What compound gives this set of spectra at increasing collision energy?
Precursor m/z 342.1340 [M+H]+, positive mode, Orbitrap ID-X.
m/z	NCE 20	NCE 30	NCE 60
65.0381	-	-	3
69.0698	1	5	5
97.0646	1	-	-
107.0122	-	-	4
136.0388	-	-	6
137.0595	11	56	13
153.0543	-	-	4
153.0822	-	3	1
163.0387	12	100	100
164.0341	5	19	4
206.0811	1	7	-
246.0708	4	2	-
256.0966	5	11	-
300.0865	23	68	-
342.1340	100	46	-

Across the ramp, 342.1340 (C19H20NO5+) is the base peak at the low end and 163.0387 (C9H7O3+) at the high end.
Annotate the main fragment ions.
300.0865 C16H14NO5+, 256.0966 C15H14NO3+, 164.0341 C8H6NO3+, 163.0387 C9H7O3+, 137.0595 C8H9O2+
Elemental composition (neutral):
C19H19NO5
What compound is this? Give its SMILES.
O=C(OC(C)C)c1ccc(NC(=O)c2ccc3c(c2)OCCO3)cc1
